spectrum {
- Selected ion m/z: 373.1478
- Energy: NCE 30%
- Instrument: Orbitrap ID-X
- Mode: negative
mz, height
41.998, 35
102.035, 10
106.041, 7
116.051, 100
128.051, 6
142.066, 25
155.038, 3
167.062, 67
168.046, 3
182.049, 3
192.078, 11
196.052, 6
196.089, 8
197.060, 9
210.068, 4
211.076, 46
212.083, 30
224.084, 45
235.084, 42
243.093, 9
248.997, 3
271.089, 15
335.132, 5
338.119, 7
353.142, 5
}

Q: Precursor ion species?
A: [M-H]-
Q: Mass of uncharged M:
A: 374.1543
Q: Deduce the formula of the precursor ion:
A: C22H18FN4O-
Q: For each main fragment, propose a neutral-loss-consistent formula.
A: 211.076 C12H9N3O-, 167.062 C11H7N2-, 116.051 C8H6N-
Q: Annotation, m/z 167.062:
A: C11H7N2-
Q: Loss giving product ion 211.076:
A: C10H9FN
Q: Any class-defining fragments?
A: 41.998 = cyanate
Q: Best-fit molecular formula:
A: C22H19FN4O
Q: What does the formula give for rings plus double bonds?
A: 15
Q: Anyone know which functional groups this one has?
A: amide; nitrile; benzene ring; imidazole; aryl fluoride
Q: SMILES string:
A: c1ccc(C(NC(=O)C2CC2c2ccc(C#N)cc2)c2nccn2C)c(F)c1
